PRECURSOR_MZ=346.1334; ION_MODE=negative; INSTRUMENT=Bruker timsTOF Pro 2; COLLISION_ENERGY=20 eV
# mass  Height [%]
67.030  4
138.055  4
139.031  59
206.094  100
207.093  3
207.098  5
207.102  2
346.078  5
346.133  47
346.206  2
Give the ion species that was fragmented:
[M-H]-
Determine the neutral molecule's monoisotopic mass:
347.1401
What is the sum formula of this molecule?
C18H22ClN3O2
Peak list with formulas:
206.094 C10H12N3O2-; 138.055 C7H8NO2-; 67.030 C3H3N2-
Which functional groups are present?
amide; alcohol; benzene ring; pyrazole; aryl chloride
Can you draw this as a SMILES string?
Cc1ccc(CC(=O)NC2CC(Cn3cccn3)CC2O)c(Cl)c1
